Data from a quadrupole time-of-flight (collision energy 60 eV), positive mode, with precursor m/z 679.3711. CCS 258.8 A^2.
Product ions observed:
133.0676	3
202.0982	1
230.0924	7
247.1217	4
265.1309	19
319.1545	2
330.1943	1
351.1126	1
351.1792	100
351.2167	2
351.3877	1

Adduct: [2M+Na]+
Neutral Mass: 328.1899
Formula: C18H24N4O2
Fragments: 351.1792 C18H24N4NaO2+
Smiles: C1CCC(c2nc(COC)n[nH]2)N(C(=O)c2cc(C)ccc2C)C1
Name: 1-(2,5-dimethylbenzoyl)-2-[3-(methoxymethyl)-1H-1,2,4-triazol-5-yl]piperidine
